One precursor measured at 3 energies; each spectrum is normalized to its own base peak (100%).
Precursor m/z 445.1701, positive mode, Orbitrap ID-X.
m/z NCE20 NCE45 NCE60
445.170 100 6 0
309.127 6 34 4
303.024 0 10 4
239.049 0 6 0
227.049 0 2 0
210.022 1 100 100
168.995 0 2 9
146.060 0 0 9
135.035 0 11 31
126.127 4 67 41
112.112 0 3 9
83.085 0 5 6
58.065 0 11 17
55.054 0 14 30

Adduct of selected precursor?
[M+H]+
Fragment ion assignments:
135.035 C7H4FN2+; 126.127 C8H16N+; 58.065 C3H8N+; 55.054 C4H7+
What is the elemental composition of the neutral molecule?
C22H25FN4O3S
Best-matching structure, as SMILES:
CC1CCCCN1CCNS(=O)(=O)c1ccccc1-c1nc(-c2ccc(F)cc2)no1
Record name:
2-[3-(4-FLUOROPHENYL)-1,2,4-OXADIAZOL-5-YL]-N-[2-(2-METHYLPIPERIDIN-1-YL)ETHYL]BENZENE-1-SULFONAMIDE
